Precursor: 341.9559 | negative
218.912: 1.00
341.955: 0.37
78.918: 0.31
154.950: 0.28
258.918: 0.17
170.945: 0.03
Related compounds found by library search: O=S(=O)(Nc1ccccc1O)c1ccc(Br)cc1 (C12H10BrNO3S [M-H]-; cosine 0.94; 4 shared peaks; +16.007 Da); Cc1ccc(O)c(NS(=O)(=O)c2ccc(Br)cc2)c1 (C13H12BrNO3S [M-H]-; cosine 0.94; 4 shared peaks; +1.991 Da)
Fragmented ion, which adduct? [M-H]-
State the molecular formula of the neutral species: C11H10BrN3O3S
For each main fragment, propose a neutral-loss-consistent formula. 218.912 C6H4BrO2S-; 154.950 C6H4Br-; 78.918 Br-
Characteristic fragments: 78.918 = bromide
What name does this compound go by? 4-bromo-N-(5-cyclopropyl-1,2,4-oxadiazol-3-yl)benzene-1-sulfonamide
SMILES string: O=S(=O)(Nc1noc(C2CC2)n1)c1ccc(Br)cc1
Instrument: Bruker timsTOF Pro 2
Energy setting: 20/40/60 eV combined
Collision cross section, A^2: 167.8
